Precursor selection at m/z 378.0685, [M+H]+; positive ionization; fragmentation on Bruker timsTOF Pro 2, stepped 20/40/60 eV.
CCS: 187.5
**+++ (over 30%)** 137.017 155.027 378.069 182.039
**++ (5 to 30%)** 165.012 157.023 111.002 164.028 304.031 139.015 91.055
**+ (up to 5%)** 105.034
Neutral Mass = 377.0601
Precursor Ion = C17H17ClN3O3S+
Fragments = 304.031 C14H11ClN3OS+; 182.039 C7H8N3OS+; 165.012 C7H5N2OS+; 164.028 C7H6N3S+; 155.027 C8H8ClO+; 137.017 C6H5N2S+; 91.055 C7H7+
Neutral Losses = C3H6O2 (C3H6O2 (methyl acetate or propionic acid)) to 304.031
Diagnostic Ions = 91.055 = benzyl/tropylium
Formula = C17H16ClN3O3S
Rdbe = 11
Groups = ester; amide; methoxy; benzene ring; imidazole; thiazole; aryl chloride
Smiles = COC(=O)CC(NC(=O)Cc1cn2ccsc2n1)c1ccccc1Cl
